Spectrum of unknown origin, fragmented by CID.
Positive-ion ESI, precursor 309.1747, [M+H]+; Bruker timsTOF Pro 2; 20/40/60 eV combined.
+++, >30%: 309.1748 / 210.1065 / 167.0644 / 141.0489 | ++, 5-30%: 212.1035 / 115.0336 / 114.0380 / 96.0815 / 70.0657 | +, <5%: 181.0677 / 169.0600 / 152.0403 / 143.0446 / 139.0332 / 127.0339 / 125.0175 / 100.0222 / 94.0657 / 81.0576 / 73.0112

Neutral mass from [M+H]+: 309.1747 - 1.0073 = 308.1674 Da.
How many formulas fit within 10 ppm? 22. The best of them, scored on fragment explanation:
C15H24N4OS +1.1 ppm, 95%
C14H26ClFN2O2 +2.4 ppm, 86%
C13H26FN2O3P +3.0 ppm, 65%
C12H22F2N4O3 +4.6 ppm, 50%
C8H21FN10S +6.1 ppm, 95%
Explained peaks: C15H24N4OS ties C8H21FN10S. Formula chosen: C15H24N4OS (+1.1 ppm, RDBE 6).
Assign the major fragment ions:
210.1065 C10H16N3S+, loss of C5H9NO
167.0644 C8H11N2S+, loss of C7H14N2O
141.0489 C6H9N2S+, loss of C9H16N2O
125.0175 C5H5N2S+, loss of C10H20N2O
115.0336 C4H7N2S+, loss of C11H18N2O
96.0815 C6H10N+, loss of C9H15N3OS
94.0657 C6H8N+, loss of C9H17N3OS
70.0657 C4H8N+, loss of C11H17N3OS; pyrrolinium (proline/pyrrolidine immonium)
It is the C15H24N4OS compound drawn as s1cc(C)nc1N1CCN(C(C)C(=O)N2CCCC2)CC1.
